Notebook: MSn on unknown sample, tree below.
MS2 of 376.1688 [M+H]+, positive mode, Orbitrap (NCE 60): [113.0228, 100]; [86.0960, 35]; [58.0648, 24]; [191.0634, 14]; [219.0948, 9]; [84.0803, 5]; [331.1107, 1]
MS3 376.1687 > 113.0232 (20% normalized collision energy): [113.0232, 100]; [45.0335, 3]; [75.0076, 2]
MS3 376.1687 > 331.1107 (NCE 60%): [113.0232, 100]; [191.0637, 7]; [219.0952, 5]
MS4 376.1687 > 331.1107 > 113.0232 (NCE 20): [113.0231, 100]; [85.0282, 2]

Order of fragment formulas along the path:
C19H26N3O3S+ -(C14H21N3S)-> C5H5O3+
C19H26N3O3S+ -(C2H7N)-> C17H19N2O3S+ -(C12H14N2S)-> C5H5O3+
- Assigned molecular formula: C19H25N3O3S
- Can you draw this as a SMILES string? Cc1cc(C)c2nc(N(CCCN(C)C)C(=O)C3=COCCO3)sc2c1
